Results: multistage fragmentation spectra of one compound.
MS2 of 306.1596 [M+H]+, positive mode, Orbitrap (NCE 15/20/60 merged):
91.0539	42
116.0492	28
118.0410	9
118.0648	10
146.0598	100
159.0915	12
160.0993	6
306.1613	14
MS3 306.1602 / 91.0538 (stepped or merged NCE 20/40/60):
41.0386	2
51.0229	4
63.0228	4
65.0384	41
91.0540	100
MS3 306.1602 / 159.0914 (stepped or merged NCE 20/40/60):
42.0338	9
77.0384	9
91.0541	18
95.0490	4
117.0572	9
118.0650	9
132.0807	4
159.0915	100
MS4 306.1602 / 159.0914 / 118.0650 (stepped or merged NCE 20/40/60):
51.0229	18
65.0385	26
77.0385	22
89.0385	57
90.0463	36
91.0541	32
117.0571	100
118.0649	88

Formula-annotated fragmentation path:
C19H20N3O+, minus C12H13N3O gives C7H7+
C19H20N3O+, minus C9H9NO gives C10H11N2+, minus C2H3N gives C8H8N+
{"formula": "C19H19N3O", "smiles": "O(C)c1ccccc1C(C#N)N1N=C(C)CC1c1ccccc1", "name": "(2-methoxyphenyl)(3-methyl-5-phenyl-4,5-dihydro-1H-pyrazol-1-yl)acetonitrile"}
